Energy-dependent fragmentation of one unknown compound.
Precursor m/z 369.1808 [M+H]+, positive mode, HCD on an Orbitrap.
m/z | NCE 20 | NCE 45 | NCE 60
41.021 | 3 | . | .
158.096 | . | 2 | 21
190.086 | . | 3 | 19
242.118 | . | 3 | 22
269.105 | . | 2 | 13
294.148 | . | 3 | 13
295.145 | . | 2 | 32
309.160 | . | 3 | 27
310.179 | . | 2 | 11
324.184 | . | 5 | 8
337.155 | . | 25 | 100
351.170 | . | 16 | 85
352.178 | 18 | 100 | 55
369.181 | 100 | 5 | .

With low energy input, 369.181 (C21H25N2O4+) is the prominent product ion; with high energy input, 337.155 (C20H21N2O3+) is.
Question: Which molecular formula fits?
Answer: C21H24N2O4
Question: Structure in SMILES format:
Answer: COc1cc2c(cc1OC)N1C(=O)CC34C=CC[N+]5([O-])CCC2C(CC3)C145
